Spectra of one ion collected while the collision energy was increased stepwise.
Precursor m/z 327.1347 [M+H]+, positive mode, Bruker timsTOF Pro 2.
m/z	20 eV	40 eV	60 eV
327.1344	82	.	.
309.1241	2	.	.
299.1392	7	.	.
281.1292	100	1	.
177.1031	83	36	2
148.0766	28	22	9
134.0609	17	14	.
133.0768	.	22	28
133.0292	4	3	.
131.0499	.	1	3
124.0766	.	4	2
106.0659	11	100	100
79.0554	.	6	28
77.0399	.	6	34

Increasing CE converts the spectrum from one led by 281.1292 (C17H17N2O2+) to one led by 106.0659 (C7H8N+).
What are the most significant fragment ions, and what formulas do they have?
281.1292 C17H17N2O2+; 177.1031 C10H13N2O+; 148.0766 C9H10NO+; 134.0609 C8H8NO+; 133.0768 C8H9N2+; 106.0659 C7H8N+; 79.0554 C6H7+; 77.0399 C6H5+
Which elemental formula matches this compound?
C18H18N2O4
Connectivity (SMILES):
Cc1cnc(C(=O)N2CCOc3ccccc3C2C(=O)O)cc1C
